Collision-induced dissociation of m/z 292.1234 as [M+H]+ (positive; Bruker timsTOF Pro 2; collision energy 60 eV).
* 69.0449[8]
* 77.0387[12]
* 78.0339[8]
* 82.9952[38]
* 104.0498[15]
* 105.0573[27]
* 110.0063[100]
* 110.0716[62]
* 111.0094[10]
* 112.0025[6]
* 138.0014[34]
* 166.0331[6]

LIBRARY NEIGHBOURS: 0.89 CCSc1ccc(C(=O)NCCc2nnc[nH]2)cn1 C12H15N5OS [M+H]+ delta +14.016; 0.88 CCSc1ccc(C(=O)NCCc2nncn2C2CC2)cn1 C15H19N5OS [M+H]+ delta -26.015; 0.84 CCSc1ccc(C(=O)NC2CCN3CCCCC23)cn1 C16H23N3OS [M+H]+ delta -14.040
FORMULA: C13H17N5OS
FRAGMENTS: 166.0331 C8H8NOS+; 138.0014 C6H4NOS+; 110.0716 C5H8N3+; 110.0063 C5H4NS+; 78.0339 C5H4N+
RDBE: 8
NAME: 6-(ethylsulfanyl)-N-[2-(4-methyl-4H-1,2,4-triazol-3-yl)ethyl]pyridine-3-carboxamide
SMILES: CCSc1ccc(C(=O)NCCc2nncn2C)cn1
